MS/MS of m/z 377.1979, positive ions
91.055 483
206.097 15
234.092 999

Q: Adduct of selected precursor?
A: [M+H]+
Q: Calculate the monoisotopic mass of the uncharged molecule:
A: 376.1899
Q: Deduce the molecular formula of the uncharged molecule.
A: C22H24N4O2
Q: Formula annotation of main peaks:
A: 234.092 C16H12NO+; 91.055 C7H7+
Q: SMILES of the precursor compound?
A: NC(=O)CN1CCN(C(=O)c2cn(Cc3ccccc3)c3ccccc23)CC1
Q: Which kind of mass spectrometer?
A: Bruker timsTOF Pro 2
Q: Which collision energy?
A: 20/40/60 eV combined
Q: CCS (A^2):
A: 200.0
